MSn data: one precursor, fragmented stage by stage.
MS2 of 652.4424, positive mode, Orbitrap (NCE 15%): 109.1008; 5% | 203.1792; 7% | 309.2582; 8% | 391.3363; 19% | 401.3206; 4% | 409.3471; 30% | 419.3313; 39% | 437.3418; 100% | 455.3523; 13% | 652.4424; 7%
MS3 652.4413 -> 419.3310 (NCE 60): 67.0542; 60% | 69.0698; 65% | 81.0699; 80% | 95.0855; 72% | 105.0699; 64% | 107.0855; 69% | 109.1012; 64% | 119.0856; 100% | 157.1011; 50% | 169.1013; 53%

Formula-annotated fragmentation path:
C36H62NO9+ -(C6H19NO8)-> C30H43O+
adduct	[M+NH4]+
formula	C36H58O9
class	Steroids and steroid derivatives / Cucurbitacins
np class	Terpenoids > Triterpenoids > Cucurbitane triterpenoids
name	Momordicoside L
smiles	CC(CC=CC(C)(C)O)C1CCC2(C)C3C(OC4OC(CO)C(O)C(O)C4O)C=C4C(CCC(O)C4(C)C)C3(C=O)CCC12C
reported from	Momordica charantia
